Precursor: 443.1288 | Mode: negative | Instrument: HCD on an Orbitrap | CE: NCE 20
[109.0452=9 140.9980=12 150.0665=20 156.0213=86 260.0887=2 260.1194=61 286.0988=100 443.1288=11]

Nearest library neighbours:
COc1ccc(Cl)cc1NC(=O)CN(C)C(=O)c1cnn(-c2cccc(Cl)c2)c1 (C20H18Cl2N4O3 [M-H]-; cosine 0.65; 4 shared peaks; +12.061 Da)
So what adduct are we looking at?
[M-H]-
Exact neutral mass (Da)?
444.1364
Formula:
C22H22ClFN4O3
What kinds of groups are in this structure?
methoxy; urea; benzene ring; piperidine; aryl fluoride; aryl chloride
Deduced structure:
c1c(Cl)ccc(OC)c1NC(=O)N1CCCC(c2nnc(Cc3ccc(F)cc3)o2)C1
